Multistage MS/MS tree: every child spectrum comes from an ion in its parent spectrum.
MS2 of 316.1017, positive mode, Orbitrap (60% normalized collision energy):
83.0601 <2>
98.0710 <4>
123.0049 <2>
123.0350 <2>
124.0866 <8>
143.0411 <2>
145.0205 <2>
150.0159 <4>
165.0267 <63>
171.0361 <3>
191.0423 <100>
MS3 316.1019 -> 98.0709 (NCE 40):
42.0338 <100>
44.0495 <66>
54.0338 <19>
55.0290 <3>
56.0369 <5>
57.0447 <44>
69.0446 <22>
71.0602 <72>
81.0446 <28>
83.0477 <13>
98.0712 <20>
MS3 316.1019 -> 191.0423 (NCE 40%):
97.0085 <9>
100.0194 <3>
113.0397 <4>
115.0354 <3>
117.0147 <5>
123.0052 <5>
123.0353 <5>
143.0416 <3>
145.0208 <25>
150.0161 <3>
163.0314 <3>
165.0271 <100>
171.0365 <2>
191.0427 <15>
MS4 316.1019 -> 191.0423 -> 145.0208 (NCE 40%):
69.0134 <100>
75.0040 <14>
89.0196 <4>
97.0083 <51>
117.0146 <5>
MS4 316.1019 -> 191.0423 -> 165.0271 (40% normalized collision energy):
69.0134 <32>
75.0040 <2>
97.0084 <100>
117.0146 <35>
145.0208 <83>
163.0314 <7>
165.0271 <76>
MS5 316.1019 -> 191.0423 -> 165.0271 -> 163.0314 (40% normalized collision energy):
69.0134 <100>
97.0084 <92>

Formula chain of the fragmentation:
C12H13F3N5O2+ -(C8H5F3N2O2)-> C4H8N3+
C12H13F3N5O2+ -(C5H7N3O)-> C7H6F3N2O+ -(C2H3F)-> C5H3F2N2O+
C12H13F3N5O2+ -(C5H7N3O)-> C7H6F3N2O+ -(C2H2)-> C5H4F3N2O+
{"adduct": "[M+H]+", "formula": "C12H12F3N5O2", "smiles": "FC(F)(F)c1ccc(=O)n(C(C)C(=O)Nc2cnn(C)c2)n1"}
